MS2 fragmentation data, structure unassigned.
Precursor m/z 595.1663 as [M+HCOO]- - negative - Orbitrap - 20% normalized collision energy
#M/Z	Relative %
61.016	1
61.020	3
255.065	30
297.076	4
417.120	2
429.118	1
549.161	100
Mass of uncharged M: 550.1686. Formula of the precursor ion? C27H31O15-. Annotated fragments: 549.161 C26H29O13-; 297.076 C17H13O5-; 255.065 C15H11O4-. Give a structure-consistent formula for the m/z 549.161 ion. C26H29O13-. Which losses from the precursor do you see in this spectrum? CH2O2 (formic acid from the adduct) to 549.161. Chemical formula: C26H30O13. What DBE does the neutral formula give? 12. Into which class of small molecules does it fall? Flavonoids. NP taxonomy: Shikimates and Phenylpropanoids > Flavonoids. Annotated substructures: ketone; phenol; alcohol; glycoside; benzene ring. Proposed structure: O=C(C=Cc1ccc(OC2OC(CO)C(O)C(O)C2OC2OCC(O)(CO)C2O)cc1)c1ccc(O)cc1O. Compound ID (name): Isoliquiritin apioside. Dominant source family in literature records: Fabaceae.
